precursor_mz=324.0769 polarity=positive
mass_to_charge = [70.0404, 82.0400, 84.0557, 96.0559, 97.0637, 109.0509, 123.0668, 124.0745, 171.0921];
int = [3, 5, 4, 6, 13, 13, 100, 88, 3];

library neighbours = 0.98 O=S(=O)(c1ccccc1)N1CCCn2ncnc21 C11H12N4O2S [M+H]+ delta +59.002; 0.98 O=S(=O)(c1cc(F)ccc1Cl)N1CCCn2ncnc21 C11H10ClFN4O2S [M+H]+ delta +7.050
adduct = [M+H]+
candidate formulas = C11H21Cl2F2NOS (+2.2 ppm), C12H13N5O4S (+2.5 ppm), C8H12F2N7O3P (-3.4 ppm); 77 CHNOPSFCl formulas within 10 ppm
formula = C12H13N5O4S
fragments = 123.0668 C5H7N4+; 109.0509 C4H5N4+; 96.0559 C4H6N3+
smiles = O=S(=O)(c1c(C)cccc1[N+](=O)[O-])N1CCCn2ncnc21
name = 4-(2-methyl-6-nitrobenzenesulfonyl)-4H,5H,6H,7H-[1,2,4]triazolo[1,5-a]pyrimidine
instrument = Bruker timsTOF Pro 2
collision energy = 40 eV
ccs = 160.0
